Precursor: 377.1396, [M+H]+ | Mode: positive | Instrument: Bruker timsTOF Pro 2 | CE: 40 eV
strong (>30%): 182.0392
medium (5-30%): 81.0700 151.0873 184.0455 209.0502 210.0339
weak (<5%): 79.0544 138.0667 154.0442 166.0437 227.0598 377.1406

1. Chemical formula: C16H20N6O3S
2. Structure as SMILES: O=C(Cc1csc(N2CCNC2=O)n1)NC1CCC(c2ncno2)CC1
